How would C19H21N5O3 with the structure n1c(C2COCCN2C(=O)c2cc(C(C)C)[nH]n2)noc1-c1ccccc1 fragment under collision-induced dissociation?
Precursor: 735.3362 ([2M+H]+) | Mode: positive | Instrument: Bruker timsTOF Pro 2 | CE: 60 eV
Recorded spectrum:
m/z 105.0339 intensité 5
m/z 137.0715 intensité 100 <C7H9N2O+>
m/z 222.1243 intensité 76 <C11H16N3O2+>
m/z 232.1092 intensité 3 <C12H14N3O2+>
m/z 247.1192 intensité 2
CCS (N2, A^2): 274.9
